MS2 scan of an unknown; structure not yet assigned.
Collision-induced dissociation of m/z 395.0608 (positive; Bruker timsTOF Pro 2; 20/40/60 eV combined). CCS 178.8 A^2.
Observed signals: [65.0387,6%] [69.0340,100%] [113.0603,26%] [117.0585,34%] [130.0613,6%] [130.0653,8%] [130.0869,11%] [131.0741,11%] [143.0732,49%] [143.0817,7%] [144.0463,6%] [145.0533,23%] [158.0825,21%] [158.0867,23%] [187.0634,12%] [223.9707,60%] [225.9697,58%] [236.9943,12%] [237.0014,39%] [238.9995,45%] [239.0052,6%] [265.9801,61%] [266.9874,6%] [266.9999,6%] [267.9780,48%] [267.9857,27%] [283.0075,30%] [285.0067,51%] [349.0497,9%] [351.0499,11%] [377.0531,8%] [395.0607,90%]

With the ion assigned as [M+H]+, the free molecule has mass 395.0608 - 1.0073 = 394.0535.
Elemental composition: C17H19BrN2O4, +1.8 ppm, RDBE 9.
Explained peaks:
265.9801 C11H9BrNO2+, loss of C6H11NO2
237.0014 C10H10BrN2+, loss of C7H10O4
143.0732 C10H9N+, loss of C7H11BrNO4
117.0585 C8H7N+, loss of C9H13BrNO4
69.0340 C4H5O+, loss of C13H15BrN2O3
Assigned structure Brc1ccc2[nH]cc(CC(NC(=O)CC3CCOC3)C(=O)O)c2c1; molecular formula C17H19BrN2O4.
